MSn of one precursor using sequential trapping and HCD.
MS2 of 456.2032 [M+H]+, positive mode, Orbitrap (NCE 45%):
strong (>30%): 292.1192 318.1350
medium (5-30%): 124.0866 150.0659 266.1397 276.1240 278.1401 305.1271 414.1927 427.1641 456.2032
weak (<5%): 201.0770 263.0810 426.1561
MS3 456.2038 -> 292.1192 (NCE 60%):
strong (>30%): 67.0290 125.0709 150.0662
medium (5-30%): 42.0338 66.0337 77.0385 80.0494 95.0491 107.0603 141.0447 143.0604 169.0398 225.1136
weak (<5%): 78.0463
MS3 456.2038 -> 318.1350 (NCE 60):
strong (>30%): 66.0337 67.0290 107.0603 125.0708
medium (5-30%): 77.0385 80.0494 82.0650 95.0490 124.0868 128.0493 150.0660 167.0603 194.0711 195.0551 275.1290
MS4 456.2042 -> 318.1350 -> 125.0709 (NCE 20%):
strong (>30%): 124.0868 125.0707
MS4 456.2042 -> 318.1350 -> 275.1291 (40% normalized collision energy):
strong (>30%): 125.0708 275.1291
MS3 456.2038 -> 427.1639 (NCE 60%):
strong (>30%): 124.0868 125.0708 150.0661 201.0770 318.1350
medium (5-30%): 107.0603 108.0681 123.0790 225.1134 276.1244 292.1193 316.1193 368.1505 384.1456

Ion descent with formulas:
C26H26N5O3+ -(C10H12O2)-> C16H14N5O+
C26H26N5O3+ -(C8H10O2)-> C18H16N5O+ -(CHNO)-> C17H15N4+
C26H26N5O3+ -(C2H5)-> C24H21N5O3+
- What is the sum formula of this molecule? C26H25N5O3
- What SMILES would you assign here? CCOc1cc(C2CC(=O)Nc3c2c(-c2ccccc2)nn3-c2nc(C)cc(C)n2)ccc1O
